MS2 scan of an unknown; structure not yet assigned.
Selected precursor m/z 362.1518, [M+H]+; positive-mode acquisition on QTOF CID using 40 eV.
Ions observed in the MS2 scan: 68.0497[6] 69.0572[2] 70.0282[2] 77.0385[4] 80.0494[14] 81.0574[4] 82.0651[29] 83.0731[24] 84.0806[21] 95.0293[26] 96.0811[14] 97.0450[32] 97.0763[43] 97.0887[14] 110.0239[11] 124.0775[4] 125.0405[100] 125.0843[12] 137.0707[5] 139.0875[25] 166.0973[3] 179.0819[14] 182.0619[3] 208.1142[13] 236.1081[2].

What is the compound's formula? C18H20FN3O4
Please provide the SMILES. Cc1cc(C(=O)NC2CCN(C(=O)COc3ccc(F)cc3)CC2)no1
